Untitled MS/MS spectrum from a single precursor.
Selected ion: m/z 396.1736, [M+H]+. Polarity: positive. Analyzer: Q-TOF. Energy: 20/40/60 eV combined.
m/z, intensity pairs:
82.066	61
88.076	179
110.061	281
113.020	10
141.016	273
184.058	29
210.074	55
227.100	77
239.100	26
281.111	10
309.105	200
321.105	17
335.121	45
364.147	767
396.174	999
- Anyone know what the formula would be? C19H23F2N3O4
- Report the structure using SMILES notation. COCCN1CC(C(=O)N2CCN(C(=O)c3c(F)cccc3F)CC2)CC1=O
